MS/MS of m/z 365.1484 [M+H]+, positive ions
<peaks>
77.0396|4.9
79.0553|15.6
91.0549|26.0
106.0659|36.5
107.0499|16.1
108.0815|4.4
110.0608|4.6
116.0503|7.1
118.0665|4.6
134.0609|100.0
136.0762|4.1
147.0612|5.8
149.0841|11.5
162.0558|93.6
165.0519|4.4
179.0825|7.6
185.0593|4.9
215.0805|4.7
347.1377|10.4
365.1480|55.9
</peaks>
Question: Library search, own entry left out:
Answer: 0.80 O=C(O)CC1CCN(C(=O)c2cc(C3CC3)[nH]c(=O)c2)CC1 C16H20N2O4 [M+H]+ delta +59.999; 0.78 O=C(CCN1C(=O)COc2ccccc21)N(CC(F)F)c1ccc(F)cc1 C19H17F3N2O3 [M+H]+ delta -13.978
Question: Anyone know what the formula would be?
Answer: C19H19F3N2O2
Question: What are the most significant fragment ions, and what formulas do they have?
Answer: 347.1377 C19H18F3N2O+; 215.0805 C12H11N2O2+; 179.0825 C9H11N2O2+; 162.0558 C9H8NO2+; 136.0762 C8H10NO+
Question: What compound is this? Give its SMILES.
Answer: O=C(NC(CCc1ccccc1)C(F)(F)F)c1cc(C2CC2)[nH]c(=O)c1
Question: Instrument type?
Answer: Bruker timsTOF Pro 2
Question: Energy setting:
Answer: 40 eV
Question: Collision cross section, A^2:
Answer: 181.7
